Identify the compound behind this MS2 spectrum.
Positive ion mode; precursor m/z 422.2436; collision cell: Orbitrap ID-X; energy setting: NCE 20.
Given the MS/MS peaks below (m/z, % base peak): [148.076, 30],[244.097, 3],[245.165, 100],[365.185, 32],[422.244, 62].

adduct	[M+H]+
neutral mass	421.2365
fragments	365.185 C22H25N2O3+, 245.165 C15H21N2O+, 148.076 C9H10NO+
formula	C25H31N3O3
smiles	C1C(COc2ccc(C(=O)NC3CC3)cc2)CCCN1C(=O)c1ccc(N(C)C)cc1
name	N-CYCLOPROPYL-4-({1-[4-(DIMETHYLAMINO)BENZOYL]PIPERIDIN-3-YL}METHOXY)BENZAMIDE
